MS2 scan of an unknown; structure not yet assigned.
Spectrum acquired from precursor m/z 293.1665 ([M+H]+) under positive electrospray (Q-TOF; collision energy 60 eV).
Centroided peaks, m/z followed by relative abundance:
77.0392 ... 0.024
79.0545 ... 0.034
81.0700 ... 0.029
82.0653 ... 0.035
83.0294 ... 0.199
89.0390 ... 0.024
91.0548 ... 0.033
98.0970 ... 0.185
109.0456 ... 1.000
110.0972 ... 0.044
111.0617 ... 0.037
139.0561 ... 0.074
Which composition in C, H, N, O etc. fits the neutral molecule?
C16H21FN2O2
Best-matching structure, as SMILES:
c1(OC)ccc(F)cc1CC(=O)NC1(C2CCNC2)CC1
